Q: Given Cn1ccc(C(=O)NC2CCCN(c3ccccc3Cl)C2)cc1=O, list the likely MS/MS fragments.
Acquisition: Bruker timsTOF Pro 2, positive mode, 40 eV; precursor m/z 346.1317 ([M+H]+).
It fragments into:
MZ 80.0498, abundance 80, id C5H6N+ / MZ 108.0445, abundance 145, id C6H6NO+ / MZ 136.0396, abundance 331, id C7H6NO2+ / MZ 138.0106, abundance 146, id C7H5ClN+ / MZ 140.0265, abundance 103, id C7H7ClN+ / MZ 158.0970, abundance 64, id C11H12N+ / MZ 159.1042, abundance 64, id C11H13N+ / MZ 166.0422, abundance 192, id C9H9ClN+ / MZ 194.0736, abundance 999, id C11H13ClN+ / MZ 219.1134, abundance 345, id C12H15N2O2+
Collision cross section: 182.9
